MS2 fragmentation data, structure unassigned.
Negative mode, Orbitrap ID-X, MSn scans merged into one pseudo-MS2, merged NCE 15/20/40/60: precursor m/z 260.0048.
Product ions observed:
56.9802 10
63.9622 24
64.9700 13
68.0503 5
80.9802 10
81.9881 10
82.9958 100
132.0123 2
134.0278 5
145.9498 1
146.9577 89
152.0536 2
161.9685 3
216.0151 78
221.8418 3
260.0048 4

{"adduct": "[M-H]-", "neutral_mass": "261.0129", "precursor_ion": "C9H10NO4S2-", "fragments": "216.0151 C8H10NO2S2-, 146.9577 C4H3O2S2-, 82.9958 C4H3S-, 64.9700 HO2S-, 63.9622 O2S-", "neutral_losses": "CO2 (carbon dioxide) to 216.0151", "formula": "C9H11NO4S2", "rdbe": "5", "class": "Thiophenes / Thiophene carboxylic acids and derivatives", "groups": "carboxylic acid; sulfonamide; pyrrolidine; thiophene", "smiles": "O=C(O)c1cc(S(=O)(=O)N2CCCC2)cs1"}
